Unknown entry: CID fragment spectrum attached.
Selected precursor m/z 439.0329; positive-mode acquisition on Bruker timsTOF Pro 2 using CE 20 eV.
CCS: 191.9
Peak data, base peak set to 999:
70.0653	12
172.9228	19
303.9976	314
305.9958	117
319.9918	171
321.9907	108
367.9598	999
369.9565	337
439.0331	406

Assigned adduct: [M+H]+. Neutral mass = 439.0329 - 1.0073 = 438.0256 Da.
Allowing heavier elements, C18H19BrN2O4S fits at +1.7 ppm (RDBE 10).
Fragment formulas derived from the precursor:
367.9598 C14H11BrNO4S+, loss of pyrrolidine (C4H9N)
303.9976 C14H11BrNO2+, loss of C4H9NO2S
It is 1-(5-bromofuran-2-carbonyl)-6-(pyrrolidine-1-sulfonyl)-1,2,3,4-tetrahydroquinoline, C18H19BrN2O4S; SMILES string O=C(c1ccc(Br)o1)N1CCCc2cc(S(=O)(=O)N3CCCC3)ccc21.
